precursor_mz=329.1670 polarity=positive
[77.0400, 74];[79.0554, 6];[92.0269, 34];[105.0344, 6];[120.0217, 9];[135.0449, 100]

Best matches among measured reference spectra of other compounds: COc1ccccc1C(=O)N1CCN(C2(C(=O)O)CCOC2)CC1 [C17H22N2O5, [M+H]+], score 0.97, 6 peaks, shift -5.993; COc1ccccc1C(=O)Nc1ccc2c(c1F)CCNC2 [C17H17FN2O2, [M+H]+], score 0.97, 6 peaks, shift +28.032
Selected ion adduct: [M+H]+
Determine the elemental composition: C19H21FN2O2
State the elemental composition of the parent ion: C19H22FN2O2+
Key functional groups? amide, methoxy, aniline nitrogen, benzene ring, piperazine, aryl fluoride
Can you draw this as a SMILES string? COc1ccccc1C(=O)N1CCN(c2cccc(F)c2)CC1C
Which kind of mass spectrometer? Bruker timsTOF Pro 2
Energy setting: 60 eV
Collision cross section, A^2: 178.7
